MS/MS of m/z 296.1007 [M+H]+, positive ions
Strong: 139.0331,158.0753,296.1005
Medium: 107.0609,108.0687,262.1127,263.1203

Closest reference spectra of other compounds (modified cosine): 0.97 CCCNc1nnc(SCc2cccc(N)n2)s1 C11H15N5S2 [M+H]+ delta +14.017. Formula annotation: C12H17N5S2. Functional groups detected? thioether; pyridine. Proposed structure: n1nc(NCC(C)C)sc1SCc1cccc(N)n1. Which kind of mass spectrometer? Bruker timsTOF Pro 2. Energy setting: 20 eV.
